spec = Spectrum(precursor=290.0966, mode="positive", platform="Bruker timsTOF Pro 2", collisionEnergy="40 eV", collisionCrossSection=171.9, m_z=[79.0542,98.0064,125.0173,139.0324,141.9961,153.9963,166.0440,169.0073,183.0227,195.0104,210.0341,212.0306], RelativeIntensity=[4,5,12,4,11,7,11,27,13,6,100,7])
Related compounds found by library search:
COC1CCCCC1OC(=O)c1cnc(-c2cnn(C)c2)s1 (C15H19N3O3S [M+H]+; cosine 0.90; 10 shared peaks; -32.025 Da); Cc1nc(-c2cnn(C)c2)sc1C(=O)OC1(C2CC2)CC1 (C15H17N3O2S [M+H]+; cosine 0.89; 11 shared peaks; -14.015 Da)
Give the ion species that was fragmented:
[M+H]+
Neutral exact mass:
289.0885
Deduce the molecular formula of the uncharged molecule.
C14H15N3O2S
Assign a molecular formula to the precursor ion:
C14H16N3O2S+
Canonical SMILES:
n1cc(-c2ncc(C(=O)OC3(C4CC4)CC3)s2)cn1C
